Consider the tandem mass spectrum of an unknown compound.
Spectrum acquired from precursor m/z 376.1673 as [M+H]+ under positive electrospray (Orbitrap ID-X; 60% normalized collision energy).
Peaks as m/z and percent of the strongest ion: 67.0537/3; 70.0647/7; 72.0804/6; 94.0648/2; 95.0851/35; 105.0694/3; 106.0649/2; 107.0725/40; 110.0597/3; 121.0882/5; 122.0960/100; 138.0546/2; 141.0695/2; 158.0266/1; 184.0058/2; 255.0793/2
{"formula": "C19H25N3O3S", "rdbe": "9", "groups": "amide; sulfonamide; benzene ring; pyrrolidine", "smiles": "Cc1cccc(NC(=O)c2[nH]c(C)c(S(=O)(=O)N3CCCC3)c2C)c1C", "name": "N-(2,3-DIMETHYLPHENYL)-3,5-DIMETHYL-4-(PYRROLIDINE-1-SULFONYL)-1H-PYRROLE-2-CARBOXAMIDE"}
